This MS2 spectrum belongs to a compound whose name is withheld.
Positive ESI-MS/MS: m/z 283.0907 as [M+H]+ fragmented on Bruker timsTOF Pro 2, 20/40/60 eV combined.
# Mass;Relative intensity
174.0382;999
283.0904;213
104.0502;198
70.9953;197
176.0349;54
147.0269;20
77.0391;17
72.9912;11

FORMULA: C16H14N2OS
SMILES: Cc1ccc(OCc2csc(-c3ccccc3)n2)nc1
